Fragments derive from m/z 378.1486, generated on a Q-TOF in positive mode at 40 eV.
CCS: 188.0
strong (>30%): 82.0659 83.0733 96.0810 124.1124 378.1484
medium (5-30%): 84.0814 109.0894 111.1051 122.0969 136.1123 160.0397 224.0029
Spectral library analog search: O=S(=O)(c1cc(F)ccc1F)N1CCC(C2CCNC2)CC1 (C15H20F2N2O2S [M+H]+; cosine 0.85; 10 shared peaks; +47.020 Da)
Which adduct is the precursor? [M+H]+
So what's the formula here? C18H23N3O4S
Peak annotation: 124.1124 C8H14N+; 111.1051 C7H13N+; 96.0810 C6H10N+; 83.0733 C5H9N+; 82.0659 C5H8N+
Which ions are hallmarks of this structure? 84.0814 = tetrahydropyridinium (piperidine type)
What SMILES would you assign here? CN1C(=O)c2ccc(S(=O)(=O)N3CCC(C4CCNC4)CC3)cc2C1=O
